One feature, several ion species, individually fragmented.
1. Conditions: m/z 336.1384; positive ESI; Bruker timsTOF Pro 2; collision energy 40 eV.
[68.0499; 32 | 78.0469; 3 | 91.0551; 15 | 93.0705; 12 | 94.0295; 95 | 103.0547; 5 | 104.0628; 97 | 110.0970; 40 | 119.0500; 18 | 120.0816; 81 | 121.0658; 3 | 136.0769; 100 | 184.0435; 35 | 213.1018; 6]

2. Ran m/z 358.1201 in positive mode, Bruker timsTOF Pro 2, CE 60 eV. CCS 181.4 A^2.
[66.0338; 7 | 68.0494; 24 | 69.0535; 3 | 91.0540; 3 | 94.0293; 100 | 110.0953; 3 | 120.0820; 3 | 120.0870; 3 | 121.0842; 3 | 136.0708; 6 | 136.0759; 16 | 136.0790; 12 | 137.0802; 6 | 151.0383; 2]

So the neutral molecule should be 335.1311 from 336.1384 as [M+H]+; 335.1309 from 358.1201 as [M+Na]+.
- Elemental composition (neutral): C16H21N3O3S
- Main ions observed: from the [M+H]+ precursor, 136.0769 C8H10NO+, 120.0816 C8H10N+, 110.0970 C7H12N+, 104.0628 C8H8+, 94.0295 C5H4NO+
- Structure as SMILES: CC(C)n1cccc1C(=O)NCc1ccc(CS(N)(=O)=O)cc1
